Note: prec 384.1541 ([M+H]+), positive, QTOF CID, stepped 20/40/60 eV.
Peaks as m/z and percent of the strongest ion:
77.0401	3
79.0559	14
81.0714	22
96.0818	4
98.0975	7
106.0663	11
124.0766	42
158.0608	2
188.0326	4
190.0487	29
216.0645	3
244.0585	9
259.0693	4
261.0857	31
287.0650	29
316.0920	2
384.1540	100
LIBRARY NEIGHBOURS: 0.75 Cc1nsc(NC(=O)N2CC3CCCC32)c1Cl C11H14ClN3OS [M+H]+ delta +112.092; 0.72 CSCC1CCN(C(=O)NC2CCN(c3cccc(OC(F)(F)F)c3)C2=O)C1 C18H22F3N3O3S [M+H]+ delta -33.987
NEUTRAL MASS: 383.1457
FORMULA: C18H20F3N3O3
SMILES: O=C(NC1CCN(c2cccc(OC(F)(F)F)c2)C1=O)N1CCC2CC2C1
